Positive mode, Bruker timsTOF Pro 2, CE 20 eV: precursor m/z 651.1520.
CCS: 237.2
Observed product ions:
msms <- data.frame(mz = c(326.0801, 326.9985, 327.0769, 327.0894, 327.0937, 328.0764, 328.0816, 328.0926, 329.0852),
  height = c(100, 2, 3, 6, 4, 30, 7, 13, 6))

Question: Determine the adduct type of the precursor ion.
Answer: [2M+H]+
Question: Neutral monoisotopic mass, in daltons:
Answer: 325.0730
Question: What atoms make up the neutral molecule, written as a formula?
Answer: C16H12ClN5O
Question: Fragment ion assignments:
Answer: 326.0801 C16H13ClN5O+
